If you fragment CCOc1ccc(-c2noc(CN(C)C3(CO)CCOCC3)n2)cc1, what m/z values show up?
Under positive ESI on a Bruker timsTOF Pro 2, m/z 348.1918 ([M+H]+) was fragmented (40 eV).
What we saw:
Big peaks [over 30%]: [163.088 [C9H11N2O+] 163.051 [C8H7N2O2+] 158.119 [C8H16NO2+] 97.065 [C6H9O+]]
Mid-size peaks [5 to 30%]: [191.082 [C10H11N2O2+] 175.087 [C10H11N2O+] 135.056 [C7H7N2O+] 114.092 [C6H12NO+]]
Collision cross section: 192.4
